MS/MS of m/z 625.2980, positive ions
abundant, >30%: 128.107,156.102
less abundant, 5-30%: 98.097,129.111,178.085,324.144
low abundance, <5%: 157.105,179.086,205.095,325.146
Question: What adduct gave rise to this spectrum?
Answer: [2M+Na]+
Question: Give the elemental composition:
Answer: C15H19N5O2
Question: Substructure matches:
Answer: ester; methoxy; tertiary amine; benzene ring; piperidine
Question: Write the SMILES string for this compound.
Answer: COC(=O)C1CCCCN1Cc1nnnn1-c1ccccc1
Question: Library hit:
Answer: methyl 1-[(1-phenyl-1H-1,2,3,4-tetrazol-5-yl)methyl]piperidine-2-carboxylate
Question: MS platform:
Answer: Bruker timsTOF Pro 2
Question: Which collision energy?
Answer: 60 eV
Question: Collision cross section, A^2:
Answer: 242.3
